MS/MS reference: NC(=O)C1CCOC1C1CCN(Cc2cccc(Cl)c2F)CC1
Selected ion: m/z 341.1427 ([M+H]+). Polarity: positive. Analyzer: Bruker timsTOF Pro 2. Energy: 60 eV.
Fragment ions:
107.0297 11 C7H4F+
108.0375 5 C7H5F+
116.9905 4
143.0063 100 C7H5ClF+
CCS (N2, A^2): 174.4
